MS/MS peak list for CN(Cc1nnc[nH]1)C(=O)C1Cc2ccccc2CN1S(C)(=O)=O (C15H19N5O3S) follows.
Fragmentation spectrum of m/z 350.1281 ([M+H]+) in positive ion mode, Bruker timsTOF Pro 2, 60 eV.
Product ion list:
mz,intensity,formula
70.0408,3,C2H4N3+
77.0394,4,C6H5+
103.0549,11,C8H7+
104.0623,5,C8H8+
105.0697,3,C8H9+
115.0548,3,C9H7+
117.0579,4,C8H7N+
128.0495,2,C9H6N+
130.0658,100,C9H8N+
132.0811,27,C9H10N+
144.0812,2,C10H10N+
